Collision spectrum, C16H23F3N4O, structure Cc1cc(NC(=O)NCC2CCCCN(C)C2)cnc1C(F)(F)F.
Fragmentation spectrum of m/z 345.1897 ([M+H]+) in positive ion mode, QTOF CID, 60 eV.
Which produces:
(119.0245 3%)  (126.1284 13%)(C8H16N+)  (128.0310 3%)(C6H4F2N+)  (133.0400 9%)(C7H5N2O+)  (140.0311 3%)(C7H4F2N+)  (143.0242 3%)(C8H3N2O+)  (157.0577 15%)(C7H7F2N2+)  (160.0376 4%)(C7H5F3N+)  (163.0306 3%)(C8H4FN2O+)  (169.1335 4%)(C9H17N2O+)
(183.0371 100%)(C8H5F2N2O+)  (203.0429 14%)(C8H6F3N2O+)
CCS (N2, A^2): 184.4
